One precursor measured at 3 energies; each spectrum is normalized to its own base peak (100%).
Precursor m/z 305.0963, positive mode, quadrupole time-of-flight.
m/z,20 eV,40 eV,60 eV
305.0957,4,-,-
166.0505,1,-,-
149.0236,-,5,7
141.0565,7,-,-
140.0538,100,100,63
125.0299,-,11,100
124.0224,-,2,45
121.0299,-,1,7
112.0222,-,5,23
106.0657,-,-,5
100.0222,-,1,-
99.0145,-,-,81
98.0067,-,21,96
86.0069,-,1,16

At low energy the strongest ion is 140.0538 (C7H10NS+), but at high energy 125.0299 (C6H7NS+) outgrows it.
ADDUCT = [M+H]+
FRAGMENTS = 140.0538 C7H10NS+; 125.0299 C6H7NS+; 124.0224 C6H6NS+; 112.0222 C5H6NS+; 86.0069 C3H4NS+
FORMULA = C15H16N2O3S
SMILES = CCC(C)(NC(=O)c1ccc(C(=O)O)cc1)c1nccs1
